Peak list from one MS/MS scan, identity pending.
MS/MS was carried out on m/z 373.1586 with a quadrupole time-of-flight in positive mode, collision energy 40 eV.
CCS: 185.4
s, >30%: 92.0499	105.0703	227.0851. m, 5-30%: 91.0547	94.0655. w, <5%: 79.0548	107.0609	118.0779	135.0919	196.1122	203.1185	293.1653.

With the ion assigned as [M+H]+, the free molecule has mass 373.1586 - 1.0073 = 372.1513.
Of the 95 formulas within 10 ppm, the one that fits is C20H24N2O3S (+1.5 ppm, RDBE 10).
Observed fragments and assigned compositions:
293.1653 C19H21N2O+, loss of CH4O2S
227.0851 C10H15N2O2S+, loss of C10H10O
196.1122 C14H14N+, loss of C6H11NO3S
118.0779 C9H10+, loss of C11H15N2O3S
105.0703 C8H9+, loss of C12H16N2O3S
94.0655 C6H8N+, loss of C14H17NO3S
92.0499 C6H6N+, loss of C14H19NO3S
91.0547 C7H7+, loss of C13H18N2O3S; benzyl/tropylium
79.0548 C6H7+, loss of C14H18N2O3S
These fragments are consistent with N-(1,1-dioxo-1lambda6-thiolan-3-yl)-3-phenyl-N-[(pyridin-3-yl)methyl]butanamide, C20H24N2O3S (CC(CC(=O)N(Cc1cccnc1)C1CCS(=O)(=O)C1)c1ccccc1).
